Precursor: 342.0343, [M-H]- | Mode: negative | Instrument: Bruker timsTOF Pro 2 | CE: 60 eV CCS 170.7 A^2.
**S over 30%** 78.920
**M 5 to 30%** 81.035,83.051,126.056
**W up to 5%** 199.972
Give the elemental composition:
C14H18BrNO4
Formula, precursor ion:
C14H17BrNO4-
Give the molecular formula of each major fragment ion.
126.056 C6H8NO2-; 83.051 C5H7O-; 81.035 C5H5O-; 78.920 Br-
Q: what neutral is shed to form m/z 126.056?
C8H9BrO2
Best-matching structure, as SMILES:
COc1ccc(Br)cc1CNC(=O)CCCCC(=O)O
